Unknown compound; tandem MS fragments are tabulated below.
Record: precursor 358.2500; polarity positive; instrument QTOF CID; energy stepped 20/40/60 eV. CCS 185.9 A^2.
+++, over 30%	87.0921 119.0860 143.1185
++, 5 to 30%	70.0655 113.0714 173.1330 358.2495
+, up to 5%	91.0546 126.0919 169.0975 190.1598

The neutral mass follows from [M+H]+ as 358.2500 - 1.0073 = 357.2427 Da.
Mass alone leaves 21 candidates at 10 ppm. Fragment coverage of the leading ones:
C18H32FN3O3 -0.1 ppm, 97%
C21H31N3O2 +3.1 ppm, 100%
C11H29F2N9O2 +4.2 ppm, 75%
C18H35N3O2S -6.4 ppm, 97%
C14H28FN9O +7.4 ppm, 98%
We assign C21H31N3O2, which fits the MS/MS peaks best (+3.1 ppm; RDBE = 8).
Candidate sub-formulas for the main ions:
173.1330 C13H17+, loss of C8H15N3O2
169.0975 C8H13N2O2+, loss of C13H19N
143.1185 C7H15N2O+, loss of C14H17NO
119.0860 C9H11+, loss of C12H21N3O2
113.0714 C5H9N2O+, loss of C16H23NO
91.0546 C7H7+, loss of C14H25N3O2
87.0921 C4H11N2+, loss of C17H21NO2
70.0655 C4H8N+, loss of C17H24N2O2; pyrrolinium (proline/pyrrolidine immonium)
Substructures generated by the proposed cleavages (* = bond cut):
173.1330 *CC1(c2ccc(C)c(C)c2)CCC1
169.0975 *C(=O)NC1CCN(C(=O)CC)C1
143.1185 *NC1CCN(C(=O)CC)C1
87.0921 *NC1CCN(*)C1
Identification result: 3-{[1-(3,4-dimethylphenyl)cyclobutyl]methyl}-1-(1-propanoylpyrrolidin-3-yl)urea (C21H31N3O2) with SMILES CCC(=O)N1CCC(NC(=O)NCC2(c3ccc(C)c(C)c3)CCC2)C1.
